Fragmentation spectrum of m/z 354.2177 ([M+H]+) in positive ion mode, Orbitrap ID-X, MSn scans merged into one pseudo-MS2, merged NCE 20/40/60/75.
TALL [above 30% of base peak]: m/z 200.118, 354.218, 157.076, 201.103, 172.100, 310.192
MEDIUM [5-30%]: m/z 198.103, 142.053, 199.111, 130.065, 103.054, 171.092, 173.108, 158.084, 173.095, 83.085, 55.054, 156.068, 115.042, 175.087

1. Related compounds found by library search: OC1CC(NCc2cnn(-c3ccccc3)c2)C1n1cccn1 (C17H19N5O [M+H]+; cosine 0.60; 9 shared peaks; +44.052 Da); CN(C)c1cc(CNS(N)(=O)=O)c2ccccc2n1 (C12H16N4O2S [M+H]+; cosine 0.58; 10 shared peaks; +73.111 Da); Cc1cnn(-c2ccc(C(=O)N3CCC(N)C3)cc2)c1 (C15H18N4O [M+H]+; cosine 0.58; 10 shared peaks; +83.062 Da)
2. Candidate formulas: C21H27N3O2 (+0.3 ppm), C13H29ClFN7O (-0.5 ppm), C11H25F2N9O2 (+1.4 ppm); 16 CHNOPSFCl formulas within 5 ppm
3. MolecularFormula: C21H27N3O2
4. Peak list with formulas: 310.192 C19H24N3O+; 201.103 C12H13N2O+; 200.118 C12H14N3+; 172.100 C11H12N2+; 157.076 C10H9N2+
5. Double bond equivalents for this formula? 10
6. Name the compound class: Organoheterocyclic compounds > Quinolines and derivatives > Aminoquinolines and derivatives
7. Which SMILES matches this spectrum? Cc1cc(N2CCOCC2)nc2ccc(NC(=O)C3CCCCC3)cc12
